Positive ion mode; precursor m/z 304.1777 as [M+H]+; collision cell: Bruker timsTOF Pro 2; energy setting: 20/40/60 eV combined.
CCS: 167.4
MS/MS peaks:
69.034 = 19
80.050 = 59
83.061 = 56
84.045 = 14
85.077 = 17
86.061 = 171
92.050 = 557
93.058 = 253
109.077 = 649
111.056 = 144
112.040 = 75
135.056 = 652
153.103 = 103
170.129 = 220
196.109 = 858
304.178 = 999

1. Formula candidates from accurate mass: C15H21N5O2 (+3.0 ppm), C10H22ClN9 (+5.8 ppm), C12H22F5N3 (-9.8 ppm); 15 CHNOPSFCl formulas within 10 ppm
2. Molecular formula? C15H21N5O2
3. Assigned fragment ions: 196.109 C9H14N3O2+, 135.056 C7H7N2O+, 109.077 C6H9N2+
4. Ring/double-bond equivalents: 8
5. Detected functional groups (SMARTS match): urea; pyridine
6. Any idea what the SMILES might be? CC(C)c1noc(CCCNC(=O)NCc2cccnc2)n1
